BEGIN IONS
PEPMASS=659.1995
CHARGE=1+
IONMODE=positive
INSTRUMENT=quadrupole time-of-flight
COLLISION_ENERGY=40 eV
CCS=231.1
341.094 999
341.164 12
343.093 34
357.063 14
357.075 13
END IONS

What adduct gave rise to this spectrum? [2M+Na]+. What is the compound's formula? C16H18N2O3S.
